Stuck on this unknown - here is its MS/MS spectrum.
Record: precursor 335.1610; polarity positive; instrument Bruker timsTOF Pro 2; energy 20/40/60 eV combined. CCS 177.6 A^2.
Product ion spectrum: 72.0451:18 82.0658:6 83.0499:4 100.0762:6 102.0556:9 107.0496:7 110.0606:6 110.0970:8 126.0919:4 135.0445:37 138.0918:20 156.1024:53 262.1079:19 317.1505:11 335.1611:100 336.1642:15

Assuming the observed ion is [M+H]+, M is 335.1610 - 1.0073 = 334.1537 Da.
Formula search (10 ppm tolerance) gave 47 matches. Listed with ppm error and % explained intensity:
C17H22N2O5 +2.5 ppm, 93%
C15H24F2N2O2S +3.2 ppm, 93%
C11H23N6O4P +5.6 ppm, 93%
C10H19FN8O4 +7.2 ppm, 93%
Coverage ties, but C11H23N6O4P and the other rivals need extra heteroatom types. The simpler C17H22N2O5 is right (+2.5 ppm; RDBE 8).
Identify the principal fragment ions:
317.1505 C17H21N2O4+, loss of water (H2O)
262.1079 C14H16NO4+, loss of C3H7NO
156.1024 C8H14NO2+, loss of C9H9NO3
138.0918 C8H12NO+, loss of C9H11NO4
135.0445 C8H7O2+, loss of C9H16N2O3
110.0970 C7H12N+, loss of C10H11NO5
107.0496 C7H7O+, loss of C10H16N2O4
102.0556 C4H8NO2+, loss of C13H15NO3
72.0451 C3H6NO+, loss of C14H17NO4
Proposed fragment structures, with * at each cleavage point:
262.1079 *C1CCC(CNC(=O)C2COc3ccccc3O2)O1
156.1024 *CC1CCC(C(=O)N(C)C)O1
135.0445 *C1COc2ccccc2O1
107.0496 *COc1ccccc1*
Correct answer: CN(C)C(=O)C1CCC(CNC(=O)C2COc3ccccc3O2)O1 with formula C17H22N2O5
